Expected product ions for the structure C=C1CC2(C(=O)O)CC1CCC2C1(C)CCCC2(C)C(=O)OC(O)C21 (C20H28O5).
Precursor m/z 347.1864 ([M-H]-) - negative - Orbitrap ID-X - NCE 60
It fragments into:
Intense: 241.159
Moderate: 257.190; 165.092; 329.174; 44.998; 255.174; 301.179; 285.185; 137.097; 269.154
Faint: 267.175; 135.081
